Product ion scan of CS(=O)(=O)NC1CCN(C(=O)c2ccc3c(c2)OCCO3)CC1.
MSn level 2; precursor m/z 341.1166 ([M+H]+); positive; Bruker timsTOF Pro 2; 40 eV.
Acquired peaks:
107.0135 ... 6; 135.0447 ... 11; 163.0397 ... 100
